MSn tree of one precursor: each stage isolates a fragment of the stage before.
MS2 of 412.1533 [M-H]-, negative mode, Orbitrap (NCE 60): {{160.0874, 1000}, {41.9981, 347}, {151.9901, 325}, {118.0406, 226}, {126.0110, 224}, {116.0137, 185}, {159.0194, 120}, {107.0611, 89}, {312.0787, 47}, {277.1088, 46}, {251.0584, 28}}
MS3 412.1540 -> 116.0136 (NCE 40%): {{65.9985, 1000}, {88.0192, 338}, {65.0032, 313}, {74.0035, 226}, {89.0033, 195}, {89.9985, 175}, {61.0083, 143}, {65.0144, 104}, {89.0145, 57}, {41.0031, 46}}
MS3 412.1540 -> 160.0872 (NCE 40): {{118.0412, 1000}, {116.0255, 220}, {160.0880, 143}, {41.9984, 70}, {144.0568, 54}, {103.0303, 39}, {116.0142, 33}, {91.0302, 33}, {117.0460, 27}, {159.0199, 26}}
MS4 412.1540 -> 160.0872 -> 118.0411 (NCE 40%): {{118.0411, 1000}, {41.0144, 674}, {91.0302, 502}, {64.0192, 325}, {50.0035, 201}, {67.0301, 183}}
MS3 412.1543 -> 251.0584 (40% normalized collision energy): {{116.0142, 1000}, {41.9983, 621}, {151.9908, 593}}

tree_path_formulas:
C21H23ClN5O2- -(C14H21ClN4O)-> C7H2NO-
C21H23ClN5O2- -(C12H13ClN2O2)-> C9H10N3- -(C3H6)-> C6H4N3-
C21H23ClN5O2- -(C9H11N3)-> C12H12ClN2O2-
1. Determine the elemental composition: C21H24ClN5O2
2. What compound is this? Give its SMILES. CC(C)CNC(=O)c1ccc(NC(=O)c2cnc3c(cnn3C(C)C)c2)cc1Cl
